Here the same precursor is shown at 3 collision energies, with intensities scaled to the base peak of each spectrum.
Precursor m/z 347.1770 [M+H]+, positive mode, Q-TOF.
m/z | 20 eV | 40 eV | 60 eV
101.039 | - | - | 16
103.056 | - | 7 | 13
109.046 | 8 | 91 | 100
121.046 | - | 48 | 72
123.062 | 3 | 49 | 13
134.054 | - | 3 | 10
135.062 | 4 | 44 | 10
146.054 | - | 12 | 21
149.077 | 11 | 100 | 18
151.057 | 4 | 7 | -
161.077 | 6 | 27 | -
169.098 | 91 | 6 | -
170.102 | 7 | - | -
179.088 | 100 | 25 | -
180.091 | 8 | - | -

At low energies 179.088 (C11H12FO+) dominates the spectrum; 109.046 (C7H6F+) does so at high energies.
FRAGMENTS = 179.088 C11H12FO+; 161.077 C11H10F+; 149.077 C10H10F+; 146.054 C10H7F+; 135.062 C9H8F+; 123.062 C8H8F+; 121.046 C8H6F+; 109.046 C7H6F+
FORMULA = C19H23FN2O3
SMILES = O=C(NC1(c2ccc(F)cc2)CCOCC1)C1CC(=O)N(C2CC2)C1
